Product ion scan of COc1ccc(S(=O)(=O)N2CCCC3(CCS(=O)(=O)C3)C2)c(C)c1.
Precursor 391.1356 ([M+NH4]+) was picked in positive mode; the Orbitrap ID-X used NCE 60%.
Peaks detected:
strong (>30%): 121.0646 [C8H9O+] 91.0540 [C7H7+]
medium (5-30%): 137.0596 139.0753 95.0490
weak (<5%): 106.0412 [C7H6O+] 185.0268 [C8H9O3S+] 109.0645 [C7H9O+] 105.0446 78.0462 [C6H6+]
